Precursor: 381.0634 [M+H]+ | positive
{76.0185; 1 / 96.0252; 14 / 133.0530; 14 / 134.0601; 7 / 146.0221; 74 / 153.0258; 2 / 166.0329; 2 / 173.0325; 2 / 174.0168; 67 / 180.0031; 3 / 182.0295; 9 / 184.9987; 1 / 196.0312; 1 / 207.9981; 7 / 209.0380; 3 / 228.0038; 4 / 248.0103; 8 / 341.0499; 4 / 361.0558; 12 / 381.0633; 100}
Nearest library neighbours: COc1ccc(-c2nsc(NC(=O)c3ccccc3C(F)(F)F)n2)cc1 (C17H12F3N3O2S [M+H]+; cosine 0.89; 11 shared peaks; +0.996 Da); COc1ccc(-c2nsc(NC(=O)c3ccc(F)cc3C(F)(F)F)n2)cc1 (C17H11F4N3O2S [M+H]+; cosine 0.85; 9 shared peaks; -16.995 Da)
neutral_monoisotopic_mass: 380.0555
Identify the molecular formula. C16H11F3N4O2S
Parent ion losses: FH (hydrogen fluoride) to 361.0558
Identify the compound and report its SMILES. COc1ccc(-c2nsc(NC(=O)c3cccnc3C(F)(F)F)n2)cc1
Which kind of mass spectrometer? Bruker timsTOF Pro 2
Energy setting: stepped 20/40/60 eV
CCS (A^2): 182.0
